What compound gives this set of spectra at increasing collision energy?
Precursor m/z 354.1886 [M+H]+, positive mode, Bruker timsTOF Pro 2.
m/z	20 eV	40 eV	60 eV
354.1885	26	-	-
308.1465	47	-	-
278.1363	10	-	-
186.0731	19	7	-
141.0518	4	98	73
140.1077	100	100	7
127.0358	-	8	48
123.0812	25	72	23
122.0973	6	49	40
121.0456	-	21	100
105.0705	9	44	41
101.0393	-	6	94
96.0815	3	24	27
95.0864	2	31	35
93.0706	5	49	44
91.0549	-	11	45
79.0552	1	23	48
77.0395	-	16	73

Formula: C19H25F2NO3
Smiles: CCOC1CC(NC(=O)CCc2cc(F)ccc2F)C12CCOCC2
